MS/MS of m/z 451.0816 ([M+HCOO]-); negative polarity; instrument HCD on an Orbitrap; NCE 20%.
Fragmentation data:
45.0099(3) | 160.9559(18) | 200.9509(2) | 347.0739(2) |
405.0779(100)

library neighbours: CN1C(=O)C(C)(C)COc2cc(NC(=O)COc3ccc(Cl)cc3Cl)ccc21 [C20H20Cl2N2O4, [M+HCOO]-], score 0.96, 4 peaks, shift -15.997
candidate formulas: C13H17Cl2FN8O2 (-0.4 ppm), C10H21F2N6O3PS2 (+2.9 ppm), C17H8F2N10O (-4.1 ppm), C20H20Cl2N2O3 (-4.2 ppm); 118 CHNOPSFCl formulas within 5 ppm
formula: C20H20Cl2N2O3
fragments: 405.0779 C20H19Cl2N2O3-, 160.9559 C6H3Cl2O-
rdbe: 11
smiles: O=C(COc1ccc(Cl)cc1Cl)Nc1ccc(C(=O)N2CCCCC2)cc1
name: 2-(2,4-dichlorophenoxy)-N-[4-(1-piperidinylcarbonyl)phenyl]acetamide
